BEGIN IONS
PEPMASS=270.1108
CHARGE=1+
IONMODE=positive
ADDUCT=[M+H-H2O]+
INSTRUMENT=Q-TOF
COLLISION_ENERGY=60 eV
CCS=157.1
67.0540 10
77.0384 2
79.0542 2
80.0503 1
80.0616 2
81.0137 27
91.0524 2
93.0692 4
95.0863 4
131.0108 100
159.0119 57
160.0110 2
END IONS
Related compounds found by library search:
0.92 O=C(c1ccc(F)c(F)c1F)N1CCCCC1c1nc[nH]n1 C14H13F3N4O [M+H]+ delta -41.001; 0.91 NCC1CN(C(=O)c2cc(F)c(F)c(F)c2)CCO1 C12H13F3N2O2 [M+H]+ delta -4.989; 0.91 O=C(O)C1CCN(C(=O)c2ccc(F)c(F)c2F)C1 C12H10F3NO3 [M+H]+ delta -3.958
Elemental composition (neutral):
C14H16F3NO2
What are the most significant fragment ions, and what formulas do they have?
131.0108 C6H2F3+; 95.0863 C7H11+; 67.0540 C5H7+
Are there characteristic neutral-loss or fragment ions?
77.0384 = phenyl
Translate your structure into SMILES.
O=C(NCC(O)C1CCCC1)c1cc(F)c(F)c(F)c1
